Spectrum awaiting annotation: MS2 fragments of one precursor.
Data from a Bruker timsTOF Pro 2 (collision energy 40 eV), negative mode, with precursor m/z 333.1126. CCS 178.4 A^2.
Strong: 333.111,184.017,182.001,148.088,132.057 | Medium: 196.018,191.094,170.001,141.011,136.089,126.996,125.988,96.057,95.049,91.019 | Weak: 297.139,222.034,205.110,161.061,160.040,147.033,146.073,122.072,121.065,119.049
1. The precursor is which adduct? [M-H]-
2. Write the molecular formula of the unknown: C16H19ClN4O2
3. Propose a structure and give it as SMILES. COc1cc(C(=O)N2CCCCC2c2n[nH]c(C)n2)ccc1Cl
